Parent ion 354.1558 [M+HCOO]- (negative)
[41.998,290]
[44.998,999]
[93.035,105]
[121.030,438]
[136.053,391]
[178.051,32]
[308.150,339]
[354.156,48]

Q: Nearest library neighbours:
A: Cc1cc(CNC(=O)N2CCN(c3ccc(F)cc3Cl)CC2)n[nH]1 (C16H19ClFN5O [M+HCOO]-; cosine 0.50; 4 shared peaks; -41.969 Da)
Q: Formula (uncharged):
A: C16H23NO5
Q: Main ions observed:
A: 308.150 C16H22NO5-, 136.053 C8H8O2-, 121.030 C7H5O2-, 93.035 C6H5O-, 41.998 CNO-
Q: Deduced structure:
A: COc1ccc(CC(=O)NCC2(O)CCOCC2)cc1OC
Q: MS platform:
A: Orbitrap ID-X, MSn scans merged into one pseudo-MS2
Q: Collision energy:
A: stepped or merged NCE 15/20/40/60
